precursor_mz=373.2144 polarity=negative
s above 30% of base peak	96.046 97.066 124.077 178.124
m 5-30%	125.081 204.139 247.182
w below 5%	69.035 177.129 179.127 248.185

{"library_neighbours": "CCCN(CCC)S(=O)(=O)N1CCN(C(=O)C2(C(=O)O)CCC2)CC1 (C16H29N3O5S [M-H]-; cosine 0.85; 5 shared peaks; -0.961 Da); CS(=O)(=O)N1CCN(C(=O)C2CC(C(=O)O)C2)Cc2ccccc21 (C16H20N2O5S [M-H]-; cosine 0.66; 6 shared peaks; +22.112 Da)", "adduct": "[M-H]-", "neutral_mass": "374.2206", "formula": "C21H30N2O4", "fragments": "178.124 C11H16NO-, 124.077 C7H10NO-, 96.046 C5H6NO-", "smiles": "O=C(N1CCN(C(=O)C2(C(=O)O)CCC2)CC1)C12CC3CC(CC(C3)C1)C2", "instrument": "Bruker timsTOF Pro 2", "collision_energy": "60 eV", "ccs": "199.6"}
